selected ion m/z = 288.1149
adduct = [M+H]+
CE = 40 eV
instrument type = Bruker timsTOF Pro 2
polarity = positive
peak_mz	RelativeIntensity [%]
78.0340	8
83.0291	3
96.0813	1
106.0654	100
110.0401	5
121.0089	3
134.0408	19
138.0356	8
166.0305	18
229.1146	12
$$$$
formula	C15H14FN3O2
groups	amide, benzene ring, pyridine, aryl fluoride
smiles	NC(=O)c1cc(F)cc(C(=O)NCCc2ccccn2)c1
